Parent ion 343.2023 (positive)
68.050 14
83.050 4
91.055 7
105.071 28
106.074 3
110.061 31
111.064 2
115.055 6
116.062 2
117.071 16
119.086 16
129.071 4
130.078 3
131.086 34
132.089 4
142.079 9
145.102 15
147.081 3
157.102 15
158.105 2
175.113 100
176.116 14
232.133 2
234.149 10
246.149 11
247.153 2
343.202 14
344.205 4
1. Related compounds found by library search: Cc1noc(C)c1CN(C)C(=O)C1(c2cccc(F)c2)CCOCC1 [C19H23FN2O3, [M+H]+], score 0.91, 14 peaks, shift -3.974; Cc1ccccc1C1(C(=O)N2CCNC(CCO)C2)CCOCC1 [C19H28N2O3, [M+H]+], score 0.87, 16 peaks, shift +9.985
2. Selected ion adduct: [M+H]+
3. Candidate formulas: C13H26N8OS (0.0 ppm), C15H29F3N2OS (-0.7 ppm), C20H26N2O3 (+2.0 ppm), C17H27F5O (-9.3 ppm), C16H22N8O (+9.8 ppm); 40 CHNOPSFCl formulas within 10 ppm
4. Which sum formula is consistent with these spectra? C20H26N2O3
5. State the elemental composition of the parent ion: C20H27N2O3+
6. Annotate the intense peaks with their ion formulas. 175.113 C12H15O+; 131.086 C10H11+; 110.061 C6H8NO+
7. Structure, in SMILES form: Cc1ccccc1C1(C(=O)N(C)Cc2c(C)noc2C)CCOCC1
8. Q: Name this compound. N-[(3,5-dimethyl-1,2-oxazol-4-yl)methyl]-N-methyl-4-(2-methylphenyl)oxane-4-carboxamide
9. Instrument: Bruker timsTOF Pro 2
10. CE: stepped 20/40/60 eV
11. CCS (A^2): 177.3
